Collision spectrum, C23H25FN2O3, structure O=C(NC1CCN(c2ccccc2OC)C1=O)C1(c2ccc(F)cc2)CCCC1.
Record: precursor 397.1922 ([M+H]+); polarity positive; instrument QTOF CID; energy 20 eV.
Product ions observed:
strong (>30%): 207.113 397.193 163.092
medium (5-30%): 217.098 136.076 379.182
weak (<5%): 190.087
Collision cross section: 197.4
